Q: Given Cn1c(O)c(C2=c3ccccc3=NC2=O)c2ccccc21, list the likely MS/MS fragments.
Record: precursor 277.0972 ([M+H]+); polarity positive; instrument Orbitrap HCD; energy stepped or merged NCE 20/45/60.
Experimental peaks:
> 30 % | 277.0971
5–30 % | 132.0440 204.0806 218.0837 219.0678 233.1071 234.0789 249.1014
≤ 5 % | 104.0489 165.0694 205.0757 206.0834 220.0754 231.0916 259.0857 261.0650
